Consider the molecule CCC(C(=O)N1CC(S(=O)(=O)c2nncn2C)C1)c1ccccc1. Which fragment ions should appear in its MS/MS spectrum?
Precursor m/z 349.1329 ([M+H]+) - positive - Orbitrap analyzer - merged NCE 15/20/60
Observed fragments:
30-100%: m/z 91.0538 [C7H7+] / 285.1710
5-30%: m/z 84.0553 [C3H6N3+] / 95.0599 / 110.0709 / 119.0852 [C9H11+] / 122.0709 / 124.0866 / 126.0658 / 140.0815 / 203.0595 [C6H11N4O2S+] / 349.1321 [C16H21N4O3S+]
